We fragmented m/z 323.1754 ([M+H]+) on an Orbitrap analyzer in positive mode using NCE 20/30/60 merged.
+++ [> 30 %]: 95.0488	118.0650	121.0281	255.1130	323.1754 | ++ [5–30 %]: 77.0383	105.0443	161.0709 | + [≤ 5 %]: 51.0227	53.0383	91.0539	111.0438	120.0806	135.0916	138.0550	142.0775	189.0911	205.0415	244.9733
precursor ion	C20H23N2O2+
formula	C20H22N2O2
smiles	C1CCC(Oc2ccc(C(=O)NN=C(C)c3ccccc3)cc2)C1
